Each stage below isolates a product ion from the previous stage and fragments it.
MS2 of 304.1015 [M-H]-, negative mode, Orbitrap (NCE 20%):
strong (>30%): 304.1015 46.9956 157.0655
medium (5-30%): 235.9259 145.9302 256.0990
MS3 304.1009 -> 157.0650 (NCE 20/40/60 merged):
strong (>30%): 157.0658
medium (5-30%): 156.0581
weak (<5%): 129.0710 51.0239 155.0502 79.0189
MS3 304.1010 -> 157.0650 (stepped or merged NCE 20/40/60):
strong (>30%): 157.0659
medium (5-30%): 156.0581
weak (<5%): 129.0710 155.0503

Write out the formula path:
C16H18NO3S- -(C5H9NO2S)-> C11H9O-
C16H18NO3S- -(C5H9NO2S)-> C11H9O-
Give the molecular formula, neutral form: C16H19NO3S
Please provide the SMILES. CSCCC(NCc1ccc(-c2ccccc2)o1)C(=O)O
Give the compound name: N-[(5-phenylfuran-2-yl)methyl]methionine
